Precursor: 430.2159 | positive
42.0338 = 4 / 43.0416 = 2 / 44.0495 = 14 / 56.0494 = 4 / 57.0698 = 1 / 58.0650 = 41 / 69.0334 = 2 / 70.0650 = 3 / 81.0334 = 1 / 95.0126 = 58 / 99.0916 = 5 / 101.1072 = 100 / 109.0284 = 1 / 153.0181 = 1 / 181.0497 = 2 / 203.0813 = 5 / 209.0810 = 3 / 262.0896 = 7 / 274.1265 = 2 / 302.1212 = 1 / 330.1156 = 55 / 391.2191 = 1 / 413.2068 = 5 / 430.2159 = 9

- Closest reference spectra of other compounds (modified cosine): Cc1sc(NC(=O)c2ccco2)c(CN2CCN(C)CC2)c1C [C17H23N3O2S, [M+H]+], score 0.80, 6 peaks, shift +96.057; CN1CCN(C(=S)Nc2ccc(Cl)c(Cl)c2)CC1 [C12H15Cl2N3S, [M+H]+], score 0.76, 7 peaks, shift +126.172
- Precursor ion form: [M+H]+
- Neutral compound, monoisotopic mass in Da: 429.2086
- Neutral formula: C23H31N3O3S
- Which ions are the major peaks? 330.1156 C18H20NO3S+; 101.1072 C5H13N2+; 95.0126 C5H3O2+; 58.0650 C3H8N+; 44.0495 C2H6N+
- What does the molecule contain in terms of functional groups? amide; tertiary amine; piperazine; furan; thiophene
- Predicted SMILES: CN1CCN(C(=O)c2c(NC(=O)c3ccco3)sc3c2CCC(C(C)(C)C)C3)CC1
- Instrument: Orbitrap ID-X, MSn scans merged into one pseudo-MS2
- CE: stepped or merged NCE 20/30/40/60
